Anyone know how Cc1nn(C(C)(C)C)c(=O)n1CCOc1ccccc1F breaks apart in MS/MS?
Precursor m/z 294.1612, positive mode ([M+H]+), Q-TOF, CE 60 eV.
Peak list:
[74.016,9%] / [75.024,19%] / [83.026,45%] / [91.055,42%] / [95.030,53%] C6H4F+ / [96.037,14%] C6H5F+ / [100.051,100%] C3H6N3O+ / [101.039,8%] C8H5+ / [109.046,47%] C7H6F+ / [111.025,2%] C6H4FO+ / [111.061,5%] C7H8F+ / [113.040,3%] C6H6FO+ / [119.050,2%] / [121.045,2%] C8H6F+ / [139.056,3%] C8H8FO+
